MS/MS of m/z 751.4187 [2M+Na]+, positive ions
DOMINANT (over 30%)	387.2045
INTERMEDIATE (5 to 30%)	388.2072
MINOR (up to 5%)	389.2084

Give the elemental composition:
C23H28N2O2
What's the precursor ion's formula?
C46H56N4NaO4+
Assign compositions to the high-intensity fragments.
387.2045 C23H28N2NaO2+
Which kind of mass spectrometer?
Bruker timsTOF Pro 2
Energy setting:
40 eV
CCS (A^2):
258.0
